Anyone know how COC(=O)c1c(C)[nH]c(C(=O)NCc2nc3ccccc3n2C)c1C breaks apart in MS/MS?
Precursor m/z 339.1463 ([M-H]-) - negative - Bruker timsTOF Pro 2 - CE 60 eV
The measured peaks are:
92.0508	507	C6H6N-
93.0587	999	C6H7N-
102.0347	177	C7H4N-
117.0461	126	C7H5N2-
120.0451	92	C7H6NO-
121.0525	72
122.0616	187	C7H8NO-
131.0613	316	C8H7N2-
135.0554	23	C7H7N2O-
136.0634	29	C7H8N2O-
137.0482	194
151.0632	169
152.0714	78	C8H10NO2-
